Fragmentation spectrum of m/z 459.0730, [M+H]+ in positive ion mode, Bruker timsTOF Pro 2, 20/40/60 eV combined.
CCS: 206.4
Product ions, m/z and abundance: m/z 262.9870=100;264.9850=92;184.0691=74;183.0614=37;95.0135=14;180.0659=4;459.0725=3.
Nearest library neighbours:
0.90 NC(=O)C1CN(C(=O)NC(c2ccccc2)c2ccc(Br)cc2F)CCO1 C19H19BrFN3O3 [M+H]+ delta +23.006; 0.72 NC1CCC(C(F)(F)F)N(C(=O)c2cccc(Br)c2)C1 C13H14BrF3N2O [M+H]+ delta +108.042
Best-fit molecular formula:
C22H20BrFN2O3
Predicted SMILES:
O=C(CCCNC(=O)c1ccco1)NC(c1ccccc1)c1ccc(Br)cc1F
